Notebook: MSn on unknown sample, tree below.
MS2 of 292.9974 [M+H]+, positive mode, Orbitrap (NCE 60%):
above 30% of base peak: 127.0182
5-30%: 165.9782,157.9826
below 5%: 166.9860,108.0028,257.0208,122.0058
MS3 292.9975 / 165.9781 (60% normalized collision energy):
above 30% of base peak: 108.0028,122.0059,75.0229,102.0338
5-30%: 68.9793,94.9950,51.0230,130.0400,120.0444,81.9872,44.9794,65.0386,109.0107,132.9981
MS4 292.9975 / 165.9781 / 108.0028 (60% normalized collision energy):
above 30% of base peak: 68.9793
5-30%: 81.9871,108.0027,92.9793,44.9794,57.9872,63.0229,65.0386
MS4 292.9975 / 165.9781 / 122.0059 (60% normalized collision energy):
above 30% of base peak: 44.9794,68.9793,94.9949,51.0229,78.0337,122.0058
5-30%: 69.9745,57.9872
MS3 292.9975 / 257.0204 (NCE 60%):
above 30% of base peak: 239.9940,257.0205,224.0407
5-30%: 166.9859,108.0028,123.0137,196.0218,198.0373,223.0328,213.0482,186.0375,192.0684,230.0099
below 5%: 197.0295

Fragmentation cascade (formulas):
C13H10ClN2S2+, minus C6H6ClN gives C7H4NS2+, minus CNS gives C6H4S+
C13H10ClN2S2+, minus C6H6ClN gives C7H4NS2+, minus CS gives C6H4NS+
C13H10ClN2S2+, minus ClH gives C13H9N2S2+
Formula	C13H9ClN2S2
Smiles	Nc1ccc(Sc2nc3ccccc3s2)c(Cl)c1
